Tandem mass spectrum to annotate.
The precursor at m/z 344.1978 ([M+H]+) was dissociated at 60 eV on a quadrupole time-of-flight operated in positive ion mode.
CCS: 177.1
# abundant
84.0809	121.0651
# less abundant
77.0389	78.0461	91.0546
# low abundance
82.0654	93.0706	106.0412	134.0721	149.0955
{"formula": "C19H25N3O3", "smiles": "COc1ccc(CC(C)C(=O)N2CCCCC2c2noc(C)n2)cc1", "name": "3-(4-methoxyphenyl)-2-methyl-1-[2-(5-methyl-1,2,4-oxadiazol-3-yl)piperidin-1-yl]propan-1-one"}
